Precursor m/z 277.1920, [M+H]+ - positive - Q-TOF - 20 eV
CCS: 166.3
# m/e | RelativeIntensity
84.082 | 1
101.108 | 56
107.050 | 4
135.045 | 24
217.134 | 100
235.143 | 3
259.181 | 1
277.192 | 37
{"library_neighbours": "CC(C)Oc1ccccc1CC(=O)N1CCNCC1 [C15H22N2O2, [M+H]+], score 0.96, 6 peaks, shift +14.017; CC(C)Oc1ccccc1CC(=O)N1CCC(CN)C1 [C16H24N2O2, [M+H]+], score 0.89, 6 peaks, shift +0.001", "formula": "C16H24N2O2", "neutral_losses": "C3H6 (propene) to 235.143", "name": "1-(2-methylpiperazin-1-yl)-2-[2-(propan-2-yloxy)phenyl]ethan-1-one", "smiles": "CC(C)Oc1ccccc1CC(=O)N1CCNCC1C"}
